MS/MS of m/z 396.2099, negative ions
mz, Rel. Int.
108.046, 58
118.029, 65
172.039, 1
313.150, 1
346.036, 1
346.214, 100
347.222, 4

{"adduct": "[M-H]-", "formula": "C20H29F2N3O3", "smiles": "CC(C(=O)Nc1ccccc1OC(F)F)N1CCN(CC2CCOCC2)CC1", "instrument": "Bruker timsTOF Pro 2", "collision_energy": "40 eV", "ccs": "200.9"}
